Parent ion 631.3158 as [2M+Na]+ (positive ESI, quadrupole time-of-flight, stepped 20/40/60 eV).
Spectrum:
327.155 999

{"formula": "C14H20N6O2"}
